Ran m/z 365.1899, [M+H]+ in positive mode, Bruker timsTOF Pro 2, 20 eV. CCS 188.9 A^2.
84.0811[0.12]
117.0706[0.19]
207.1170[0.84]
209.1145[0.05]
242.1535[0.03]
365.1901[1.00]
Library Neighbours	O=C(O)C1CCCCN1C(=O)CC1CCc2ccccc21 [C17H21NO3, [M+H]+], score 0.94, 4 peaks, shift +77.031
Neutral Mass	364.1821
Formula	C19H28N2O3S
Fragments	117.0706 C9H9+, 84.0811 C5H10N+
Diagnostic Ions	84.0811 = tetrahydropyridinium (piperidine type)
Smiles	CCCS(=O)(=O)NC1CCN(C(=O)CC2CCc3ccccc32)CC1
